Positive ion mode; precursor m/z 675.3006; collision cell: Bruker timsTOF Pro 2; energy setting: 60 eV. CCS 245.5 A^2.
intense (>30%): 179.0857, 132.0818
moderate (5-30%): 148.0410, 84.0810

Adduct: [2M+H]+. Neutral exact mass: 337.1460. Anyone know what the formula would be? C16H23N3O3S. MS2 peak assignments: 132.0818 C9H10N+; 84.0810 C5H10N+. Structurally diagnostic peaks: 84.0810 = tetrahydropyridinium (piperidine type). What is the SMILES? C1CC(S(=O)(=O)NC)CN(C(=O)C2(N)Cc3ccccc3C2)C1.
